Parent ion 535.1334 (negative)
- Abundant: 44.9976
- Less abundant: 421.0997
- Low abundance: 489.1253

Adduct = [M+HCOO]-
Formula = C22H26N4O5S2
Fragments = 421.0997 C18H21N4O4S2-
Smiles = Cc1ccc(CNC(=O)C2CCN(S(=O)(=O)c3cc(-c4noc(C5CC5)n4)sc3C)CC2)o1
Instrument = Orbitrap ID-X
Collision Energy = NCE 20%
